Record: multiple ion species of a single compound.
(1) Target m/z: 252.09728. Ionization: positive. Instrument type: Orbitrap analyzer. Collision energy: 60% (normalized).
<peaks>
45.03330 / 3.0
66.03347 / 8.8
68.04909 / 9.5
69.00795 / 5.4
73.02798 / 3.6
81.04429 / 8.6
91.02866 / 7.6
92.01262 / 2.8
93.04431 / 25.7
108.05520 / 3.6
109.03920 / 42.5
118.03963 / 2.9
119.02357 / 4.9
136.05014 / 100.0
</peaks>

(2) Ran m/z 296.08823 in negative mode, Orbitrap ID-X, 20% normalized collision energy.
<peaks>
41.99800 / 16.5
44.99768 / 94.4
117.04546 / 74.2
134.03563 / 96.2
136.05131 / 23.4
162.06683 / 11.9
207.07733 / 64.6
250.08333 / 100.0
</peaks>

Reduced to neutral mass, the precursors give 251.0900 from 252.09728 as [M+H]+; 251.0900 from 296.08823 as [M+HCOO]-.
{"formula": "C11H13N3O4", "fragments": "from the [M+HCOO]- precursor, 250.08333 C11H12N3O4-, 207.07733 C10H11N2O3-, 136.05131 C6H6N3O-, 134.03563 C6H4N3O-, 117.04546 C7H5N2-", "smiles": "C#Cc1cn(C2CC(O)C(CO)O2)c(=O)nc1N", "name": "5-Ethynyl-2'-deoxycytidine"}
